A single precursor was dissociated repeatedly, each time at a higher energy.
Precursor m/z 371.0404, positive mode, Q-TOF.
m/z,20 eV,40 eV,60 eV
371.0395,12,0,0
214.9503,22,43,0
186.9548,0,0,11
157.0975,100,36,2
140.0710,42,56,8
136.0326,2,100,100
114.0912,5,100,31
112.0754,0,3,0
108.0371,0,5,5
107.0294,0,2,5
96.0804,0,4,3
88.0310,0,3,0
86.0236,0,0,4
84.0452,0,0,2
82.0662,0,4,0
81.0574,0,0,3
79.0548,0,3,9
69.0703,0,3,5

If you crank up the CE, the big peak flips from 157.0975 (C7H13N2O2+) to 136.0326 (C8H5FO+).
1. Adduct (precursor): [M+H]+
2. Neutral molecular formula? C15H16BrFN2O3
3. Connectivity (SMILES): O=C(NC1COc2cc(F)c(Br)cc21)N1C2CCC1COC2
